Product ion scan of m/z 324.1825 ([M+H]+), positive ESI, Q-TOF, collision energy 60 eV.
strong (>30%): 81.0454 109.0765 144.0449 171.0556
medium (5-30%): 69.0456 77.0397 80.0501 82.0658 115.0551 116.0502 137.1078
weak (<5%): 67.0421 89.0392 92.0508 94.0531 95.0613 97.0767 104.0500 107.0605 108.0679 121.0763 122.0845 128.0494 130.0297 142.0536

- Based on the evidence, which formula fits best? C18H21N5O
- Please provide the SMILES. CCC(NC(=O)c1c[nH]nc1-c1ccccc1)c1cnn(CC)c1
